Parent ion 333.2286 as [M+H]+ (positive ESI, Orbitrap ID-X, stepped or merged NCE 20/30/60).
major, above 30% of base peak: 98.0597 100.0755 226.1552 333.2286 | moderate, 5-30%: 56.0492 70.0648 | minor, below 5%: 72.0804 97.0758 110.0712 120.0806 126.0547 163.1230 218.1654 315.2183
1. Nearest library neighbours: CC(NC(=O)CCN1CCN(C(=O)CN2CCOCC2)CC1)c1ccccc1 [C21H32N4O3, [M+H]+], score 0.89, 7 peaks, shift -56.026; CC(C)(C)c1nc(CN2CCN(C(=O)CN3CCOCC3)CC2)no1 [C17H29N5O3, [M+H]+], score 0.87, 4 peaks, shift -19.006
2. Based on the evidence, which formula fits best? C18H28N4O2
3. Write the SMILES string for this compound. Cc1cccc(CCN2CCN(C(=O)CN3CCOCC3)CC2)n1
